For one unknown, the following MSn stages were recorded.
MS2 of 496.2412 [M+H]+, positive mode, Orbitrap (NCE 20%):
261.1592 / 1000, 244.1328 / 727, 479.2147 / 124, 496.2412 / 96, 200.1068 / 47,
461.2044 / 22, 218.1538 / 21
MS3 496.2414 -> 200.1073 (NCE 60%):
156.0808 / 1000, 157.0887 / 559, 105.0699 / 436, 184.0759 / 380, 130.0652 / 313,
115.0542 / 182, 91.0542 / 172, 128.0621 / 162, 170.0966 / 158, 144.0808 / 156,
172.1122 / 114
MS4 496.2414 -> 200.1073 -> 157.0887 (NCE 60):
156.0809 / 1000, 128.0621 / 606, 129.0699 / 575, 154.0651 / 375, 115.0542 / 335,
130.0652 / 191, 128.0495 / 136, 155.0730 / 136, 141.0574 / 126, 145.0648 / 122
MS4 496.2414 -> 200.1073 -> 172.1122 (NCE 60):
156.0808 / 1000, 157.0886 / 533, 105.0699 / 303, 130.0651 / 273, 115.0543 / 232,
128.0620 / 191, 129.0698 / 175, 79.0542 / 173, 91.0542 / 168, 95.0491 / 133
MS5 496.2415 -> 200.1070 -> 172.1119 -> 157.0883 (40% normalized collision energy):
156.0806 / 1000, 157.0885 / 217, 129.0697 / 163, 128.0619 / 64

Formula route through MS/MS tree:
C25H33F3N3O4+ -(C12H19F3N2O3)-> C13H14NO+ -(C2H3O)-> C11H11N+
C25H33F3N3O4+ -(C12H19F3N2O3)-> C13H14NO+ -(CO)-> C12H14N+ -(CH3)-> C11H11N+
Q: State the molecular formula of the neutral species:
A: C25H32F3N3O4
Q: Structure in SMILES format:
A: CC(Cc1cc2c(c(C(N)=O)c1)N(CCCO)CC2)NCCOc1ccccc1OCC(F)(F)F
Q: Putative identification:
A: Silodosin
